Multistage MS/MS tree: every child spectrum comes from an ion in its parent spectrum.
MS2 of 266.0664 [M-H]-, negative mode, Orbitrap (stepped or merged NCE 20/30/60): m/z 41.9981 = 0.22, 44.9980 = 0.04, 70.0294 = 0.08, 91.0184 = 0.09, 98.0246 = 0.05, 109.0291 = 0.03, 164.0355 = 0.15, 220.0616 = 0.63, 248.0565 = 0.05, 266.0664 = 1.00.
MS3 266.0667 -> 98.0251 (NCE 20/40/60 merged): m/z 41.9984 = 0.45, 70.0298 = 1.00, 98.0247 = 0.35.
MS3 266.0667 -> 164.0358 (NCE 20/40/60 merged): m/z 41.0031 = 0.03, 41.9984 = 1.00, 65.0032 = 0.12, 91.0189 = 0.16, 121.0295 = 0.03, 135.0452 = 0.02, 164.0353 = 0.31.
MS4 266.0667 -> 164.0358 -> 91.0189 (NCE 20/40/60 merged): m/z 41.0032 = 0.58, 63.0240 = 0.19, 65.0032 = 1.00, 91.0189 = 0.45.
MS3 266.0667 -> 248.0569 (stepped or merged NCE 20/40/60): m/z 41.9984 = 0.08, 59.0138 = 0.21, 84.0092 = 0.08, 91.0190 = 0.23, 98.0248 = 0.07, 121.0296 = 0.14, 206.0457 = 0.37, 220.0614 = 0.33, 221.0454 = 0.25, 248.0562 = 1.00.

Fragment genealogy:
C12H12NO6- -(C8H8O4)-> C4H4NO2-
C12H12NO6- -(C4H6O3)-> C8H6NO3- -(C2H3NO2)-> C6H3O-
C12H12NO6- -(H2O)-> C12H10NO5-
Determine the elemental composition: C12H13NO6. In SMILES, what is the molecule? CC(O)(CNC(=O)c1ccc2c(c1)OCO2)C(=O)O.
